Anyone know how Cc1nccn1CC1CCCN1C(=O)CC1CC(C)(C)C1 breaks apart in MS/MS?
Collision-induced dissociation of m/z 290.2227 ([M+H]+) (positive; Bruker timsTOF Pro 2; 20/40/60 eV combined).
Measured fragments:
ProductMz	Relative
84.081	23
126.092	2
152.108	13
208.171	100
290.223	15
CCS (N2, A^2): 174.4
